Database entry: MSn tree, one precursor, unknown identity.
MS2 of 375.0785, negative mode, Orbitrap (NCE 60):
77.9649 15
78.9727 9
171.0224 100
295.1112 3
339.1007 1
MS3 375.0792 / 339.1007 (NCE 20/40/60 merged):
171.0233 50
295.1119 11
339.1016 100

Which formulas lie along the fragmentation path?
C15H20ClN2O5S-, minus ClH gives C15H19N2O5S-
By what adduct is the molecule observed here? [M+Cl]-. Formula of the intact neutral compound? C15H20N2O5S. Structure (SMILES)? CC1(C)CC(CCC(=O)Nc2ccc(S(N)(=O)=O)cc2)C(=O)O1.
